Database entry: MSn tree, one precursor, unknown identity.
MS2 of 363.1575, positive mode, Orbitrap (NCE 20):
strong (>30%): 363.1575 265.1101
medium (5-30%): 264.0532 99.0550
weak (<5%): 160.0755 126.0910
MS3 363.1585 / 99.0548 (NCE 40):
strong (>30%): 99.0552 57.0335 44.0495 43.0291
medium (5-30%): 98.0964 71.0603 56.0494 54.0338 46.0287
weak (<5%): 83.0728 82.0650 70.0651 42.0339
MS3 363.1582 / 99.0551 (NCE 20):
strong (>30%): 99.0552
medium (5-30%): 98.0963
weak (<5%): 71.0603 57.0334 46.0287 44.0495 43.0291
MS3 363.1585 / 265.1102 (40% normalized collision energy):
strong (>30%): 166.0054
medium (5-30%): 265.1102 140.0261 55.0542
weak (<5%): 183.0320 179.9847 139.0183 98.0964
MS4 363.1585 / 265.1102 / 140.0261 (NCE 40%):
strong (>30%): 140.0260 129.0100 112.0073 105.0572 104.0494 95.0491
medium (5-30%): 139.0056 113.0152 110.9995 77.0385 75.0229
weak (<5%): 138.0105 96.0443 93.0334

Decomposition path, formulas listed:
C18H24ClN4O2+, minus C14H17ClN2O gives C4H7N2O+
C18H24ClN4O2+, minus C14H17ClN2O gives C4H7N2O+
C18H24ClN4O2+, minus C4H6N2O gives C14H18ClN2O+, minus C7H11NO gives C7H7ClN+
Selected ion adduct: [M+H]+. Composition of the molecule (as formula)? C18H23ClN4O2. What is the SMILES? c1(Cl)cc(NCc2nnc(CC)o2)ccc1C(=O)N1CCCCC1C. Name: 3-chloro-N-[(5-ethyl-1,3,4-oxadiazol-2-yl)methyl]-4-(2-methylpiperidine-1-carbonyl)aniline.
